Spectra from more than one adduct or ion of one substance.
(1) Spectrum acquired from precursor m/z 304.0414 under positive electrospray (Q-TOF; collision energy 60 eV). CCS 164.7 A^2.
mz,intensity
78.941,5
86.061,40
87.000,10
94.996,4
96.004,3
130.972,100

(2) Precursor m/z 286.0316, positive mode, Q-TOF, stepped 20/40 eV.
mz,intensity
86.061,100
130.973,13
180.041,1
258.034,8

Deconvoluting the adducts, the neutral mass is 303.0341 from 304.0414 as [M+H]+, 303.0349 from 286.0316 as [M+H-H2O]+.
Question: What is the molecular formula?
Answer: C12H14ClNO4S
Question: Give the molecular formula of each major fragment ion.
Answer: from the [M+H-H2O]+ precursor, 258.034 C11H13ClNO2S+; 130.973 C5H4ClS+; 86.061 C4H8NO+
Question: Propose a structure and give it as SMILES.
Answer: C(Cc1ccc(Cl)s1)C(=O)N1CCOCC1C(=O)O
